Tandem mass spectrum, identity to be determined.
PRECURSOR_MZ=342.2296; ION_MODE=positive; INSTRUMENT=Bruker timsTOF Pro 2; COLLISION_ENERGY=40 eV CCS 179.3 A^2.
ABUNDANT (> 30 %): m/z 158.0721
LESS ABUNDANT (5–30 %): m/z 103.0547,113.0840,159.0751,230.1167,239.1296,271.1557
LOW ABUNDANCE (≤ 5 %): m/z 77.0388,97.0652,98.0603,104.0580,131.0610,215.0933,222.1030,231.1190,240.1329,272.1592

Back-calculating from [M+H]+, 342.2296 - 1.0073 yields a neutral mass of 341.2223 Da.
17 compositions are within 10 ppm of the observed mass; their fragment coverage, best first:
C19H27N5O +2.2 ppm, 89%
C16H28FN5O2 -1.1 ppm, 23%
C18H31NO5 +6.2 ppm, 21%
C17H32N3O2P -2.6 ppm, 16%
Fragments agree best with C19H27N5O, which has 9 rings plus double bonds and a +2.2 ppm error.
Going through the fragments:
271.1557 C15H19N4O+, loss of pyrrolidine (C4H9N)
239.1296 C14H15N4+, loss of C5H13NO
230.1167 C12H14N4O+, loss of C7H14N
158.0721 C9H8N3+, loss of C10H20N2O
97.0652 C6H9O+, loss of C13H19N5
Substructure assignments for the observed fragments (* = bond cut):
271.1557 *CC1CC(OC)CN1Cc1cnn(-c2ccccc2)n1
239.1296 *CC1CC(*)CN1Cc1cnn(-c2ccccc2)n1
230.1167 *C(CN(*)Cc1cnn(-c2ccccc2)n1)OC
158.0721 *Cc1cnn(-c2ccccc2)n1
Everything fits COC1CC(CN2CCCC2)N(Cc2cnn(-c3ccccc3)n2)C1, a C19H27N5O molecule.
